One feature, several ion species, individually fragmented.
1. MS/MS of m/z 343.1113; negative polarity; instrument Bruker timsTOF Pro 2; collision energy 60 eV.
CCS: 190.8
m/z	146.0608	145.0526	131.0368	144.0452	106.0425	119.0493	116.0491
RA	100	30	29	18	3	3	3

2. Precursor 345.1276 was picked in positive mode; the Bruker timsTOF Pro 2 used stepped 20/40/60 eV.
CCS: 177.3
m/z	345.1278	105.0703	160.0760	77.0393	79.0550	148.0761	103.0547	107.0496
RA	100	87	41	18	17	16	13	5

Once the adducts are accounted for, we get 344.1186 from 343.1113 as [M-H]-; 344.1203 from 345.1276 as [M+H]+.
Anyone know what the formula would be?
C18H20N2O3S
Product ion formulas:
from the [M+H]+ precursor, 160.0760 C10H10NO+, 148.0761 C9H10NO+, 105.0703 C8H9+, 79.0550 C6H7+, 77.0393 C6H5+
What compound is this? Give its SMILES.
Cc1cccc2oc(CCNS(=O)(=O)CCc3ccccc3)nc12
